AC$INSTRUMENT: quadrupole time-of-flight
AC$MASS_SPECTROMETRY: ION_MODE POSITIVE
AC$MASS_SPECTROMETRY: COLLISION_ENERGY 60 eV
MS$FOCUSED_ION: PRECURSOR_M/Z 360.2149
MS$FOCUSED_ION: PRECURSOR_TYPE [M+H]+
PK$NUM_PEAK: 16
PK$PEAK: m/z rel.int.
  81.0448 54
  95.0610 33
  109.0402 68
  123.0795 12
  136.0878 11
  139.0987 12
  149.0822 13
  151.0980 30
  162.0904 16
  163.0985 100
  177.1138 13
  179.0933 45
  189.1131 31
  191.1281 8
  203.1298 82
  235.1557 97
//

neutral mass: 359.2070
fragments: 235.1557 C12H19N4O+; 203.1298 C11H15N4+; 163.0985 C8H11N4+
formula: C17H25N7O2
rdbe: 9
groups: amide, methoxy, aniline nitrogen, pyrrolidine, imidazole, pyrimidine
smiles: COC1CC(CNC(=O)Cn2ccnc2)N(c2cc(N(C)C)ncn2)C1
